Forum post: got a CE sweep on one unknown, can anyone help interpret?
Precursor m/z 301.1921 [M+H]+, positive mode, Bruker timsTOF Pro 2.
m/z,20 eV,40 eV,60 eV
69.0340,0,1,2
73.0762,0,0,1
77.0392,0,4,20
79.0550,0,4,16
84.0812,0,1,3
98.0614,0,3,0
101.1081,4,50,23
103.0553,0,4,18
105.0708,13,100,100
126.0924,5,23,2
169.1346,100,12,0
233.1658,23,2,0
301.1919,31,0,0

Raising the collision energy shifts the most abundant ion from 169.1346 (C9H17N2O+) to 105.0708 (C8H9+).
{"fragments": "233.1658 C14H21N2O+, 169.1346 C9H17N2O+, 126.0924 C7H12NO+, 105.0708 C8H9+, 103.0553 C8H7+, 101.1081 C5H13N2+, 79.0550 C6H7+, 77.0392 C6H5+", "formula": "C18H24N2O2", "smiles": "CC(C(=O)N1CCCN(C(=O)C2CC2)CC1)c1ccccc1", "name": "(2R)-1-(4-cyclopropanecarbonyl-1,4-diazepan-1-yl)-2-phenylpropan-1-one"}
